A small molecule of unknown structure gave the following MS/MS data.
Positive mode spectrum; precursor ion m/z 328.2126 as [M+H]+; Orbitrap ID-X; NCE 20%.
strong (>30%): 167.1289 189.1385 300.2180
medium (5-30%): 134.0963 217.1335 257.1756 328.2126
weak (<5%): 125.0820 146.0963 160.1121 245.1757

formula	C18H25N5O
smiles	CC(C)n1ncnc1CN1CCCNC(=O)C1Cc1ccccc1
